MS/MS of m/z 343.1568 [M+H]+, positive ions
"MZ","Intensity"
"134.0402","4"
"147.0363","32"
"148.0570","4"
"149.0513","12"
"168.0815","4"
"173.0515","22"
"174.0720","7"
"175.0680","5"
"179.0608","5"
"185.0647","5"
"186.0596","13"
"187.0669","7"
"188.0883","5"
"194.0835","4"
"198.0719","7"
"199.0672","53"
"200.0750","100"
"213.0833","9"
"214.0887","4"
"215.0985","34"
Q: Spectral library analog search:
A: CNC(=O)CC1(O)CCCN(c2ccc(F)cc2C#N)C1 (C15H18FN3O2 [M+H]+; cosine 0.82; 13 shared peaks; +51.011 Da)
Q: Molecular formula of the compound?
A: C18H19FN4O2
Q: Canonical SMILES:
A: N#Cc1c(F)cccc1N1CCCC(O)(Cc2nc(C3CC3)no2)C1
Q: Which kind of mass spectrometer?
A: Bruker timsTOF Pro 2
Q: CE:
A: 60 eV
Q: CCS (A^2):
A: 173.9
